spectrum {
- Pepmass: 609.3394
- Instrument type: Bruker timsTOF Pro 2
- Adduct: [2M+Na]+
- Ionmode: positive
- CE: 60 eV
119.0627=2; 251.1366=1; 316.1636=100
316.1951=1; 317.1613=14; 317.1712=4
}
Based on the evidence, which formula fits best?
C15H23N3O3
Annotated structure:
CCc1cc(C)c(C(=O)N2CCN(C(=O)N(C)C)CC2)o1
